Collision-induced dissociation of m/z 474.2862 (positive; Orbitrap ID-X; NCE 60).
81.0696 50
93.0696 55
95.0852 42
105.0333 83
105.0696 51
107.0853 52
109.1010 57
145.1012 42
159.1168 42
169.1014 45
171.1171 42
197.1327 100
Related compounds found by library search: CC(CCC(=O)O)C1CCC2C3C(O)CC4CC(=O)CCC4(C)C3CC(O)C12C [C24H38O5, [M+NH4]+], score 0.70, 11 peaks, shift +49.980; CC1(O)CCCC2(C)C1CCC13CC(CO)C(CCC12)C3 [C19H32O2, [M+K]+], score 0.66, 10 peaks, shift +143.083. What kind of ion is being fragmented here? [M+NH4]+. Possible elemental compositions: C27H36O6 (+2.6 ppm), C15H37ClN10O2S (+3.0 ppm), C16H36N6O9 (-4.4 ppm), C22H37ClN4O4 (+4.5 ppm); 60 CHNOPSFCl formulas within 5 ppm. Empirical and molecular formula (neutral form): C27H36O6. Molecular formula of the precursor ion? C27H40NO6+. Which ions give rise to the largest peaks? 197.1327 C15H17+, 109.1010 C8H13+, 105.0333 C7H5O+. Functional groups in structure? carboxylic acid; ester; alcohol; benzene ring. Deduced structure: C=C1C(O)C(OC(=O)c2ccccc2)C2C(C)(C(=O)O)CCCC2(C)C1CCC(C)=CCO. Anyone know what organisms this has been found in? Scoparia dulcis.
